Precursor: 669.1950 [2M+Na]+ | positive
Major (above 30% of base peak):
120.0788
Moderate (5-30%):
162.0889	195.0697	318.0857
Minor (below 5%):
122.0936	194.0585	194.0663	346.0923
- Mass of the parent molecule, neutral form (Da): 323.1028
- MolecularFormula: C11H16F3N5OS
- Please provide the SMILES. CC1CCN(C(=O)CSc2nnnn2CC(F)(F)F)CC1
- MS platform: Bruker timsTOF Pro 2
- Which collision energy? 60 eV
- CCS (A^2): 243.0
